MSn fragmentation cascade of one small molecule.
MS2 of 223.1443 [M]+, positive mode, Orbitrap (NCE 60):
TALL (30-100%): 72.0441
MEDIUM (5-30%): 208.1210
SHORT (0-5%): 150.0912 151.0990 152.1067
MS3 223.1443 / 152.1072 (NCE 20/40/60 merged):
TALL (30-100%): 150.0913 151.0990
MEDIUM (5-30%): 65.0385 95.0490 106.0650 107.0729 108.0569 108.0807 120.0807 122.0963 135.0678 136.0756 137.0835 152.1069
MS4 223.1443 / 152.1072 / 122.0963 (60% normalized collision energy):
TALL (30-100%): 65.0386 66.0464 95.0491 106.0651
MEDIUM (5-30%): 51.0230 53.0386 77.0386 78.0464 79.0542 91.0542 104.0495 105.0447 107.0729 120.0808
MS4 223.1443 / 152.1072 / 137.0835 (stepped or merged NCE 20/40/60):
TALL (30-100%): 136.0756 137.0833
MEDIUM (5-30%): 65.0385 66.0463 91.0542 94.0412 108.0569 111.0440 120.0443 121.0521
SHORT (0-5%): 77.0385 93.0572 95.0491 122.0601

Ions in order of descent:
C12H19N2O2+, minus C3H5NO gives C9H14NO+, minus CH2O gives C8H12N+
C12H19N2O2+, minus C3H5NO gives C9H14NO+, minus CH3 gives C8H11NO+
Formula: C12H19N2O2+
Name: Neostigmine
Smiles: CN(C)C(=O)Oc1cccc([N+](C)(C)C)c1
